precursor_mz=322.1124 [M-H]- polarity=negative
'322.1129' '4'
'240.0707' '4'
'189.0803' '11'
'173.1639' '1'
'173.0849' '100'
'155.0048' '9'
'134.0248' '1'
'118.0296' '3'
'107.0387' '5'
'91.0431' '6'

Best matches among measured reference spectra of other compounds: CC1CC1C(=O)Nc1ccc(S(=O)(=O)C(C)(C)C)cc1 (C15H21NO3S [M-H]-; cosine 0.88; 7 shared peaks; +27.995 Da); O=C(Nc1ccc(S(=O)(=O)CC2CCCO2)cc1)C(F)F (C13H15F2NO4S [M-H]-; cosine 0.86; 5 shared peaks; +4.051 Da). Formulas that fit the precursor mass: C16H21NO4S (+1.7 ppm), C13H22FNO5S (-1.8 ppm), C8H21Cl2F2N7 (-2.1 ppm), C11H19ClF5N3 (+2.8 ppm), C17H14FN5O (+4.5 ppm); 44 CHNOPSFCl formulas within 10 ppm. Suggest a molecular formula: C16H21NO4S. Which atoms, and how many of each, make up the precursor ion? C16H20NO4S-. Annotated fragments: 173.0849 C11H11NO-; 155.0048 C6H5NO2S-; 91.0431 C6H5N-. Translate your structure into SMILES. CC1CC1C(=O)Nc1ccc(S(=O)(=O)CC2CCCO2)cc1. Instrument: Bruker timsTOF Pro 2. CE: 40 eV. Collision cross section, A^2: 181.7.
